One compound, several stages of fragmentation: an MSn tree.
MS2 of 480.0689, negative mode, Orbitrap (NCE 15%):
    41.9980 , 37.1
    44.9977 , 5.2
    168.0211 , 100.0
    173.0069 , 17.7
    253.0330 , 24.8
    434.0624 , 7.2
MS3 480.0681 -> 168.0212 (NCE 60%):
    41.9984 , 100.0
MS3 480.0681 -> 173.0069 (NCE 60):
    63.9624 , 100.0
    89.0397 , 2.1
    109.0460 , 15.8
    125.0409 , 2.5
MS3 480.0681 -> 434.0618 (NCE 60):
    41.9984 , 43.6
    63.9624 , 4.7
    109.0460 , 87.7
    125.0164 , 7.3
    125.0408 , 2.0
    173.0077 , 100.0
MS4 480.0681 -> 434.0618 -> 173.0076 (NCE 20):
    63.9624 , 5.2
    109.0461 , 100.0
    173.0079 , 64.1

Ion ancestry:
C22H20ClFNO6S- -(C14H13FO5S)-> C8H7ClNO-
C22H20ClFNO6S- -(CH2O2)-> C21H18ClFNO4S- -(C14H12ClNO2)-> C7H6FO2S-
1. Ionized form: [M+HCOO]-
2. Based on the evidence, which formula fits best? C21H19ClFNO4S
3. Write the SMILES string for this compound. Cc1cc(S(=O)(=O)C(CNC(=O)Cc2ccc(Cl)cc2)c2ccco2)ccc1F
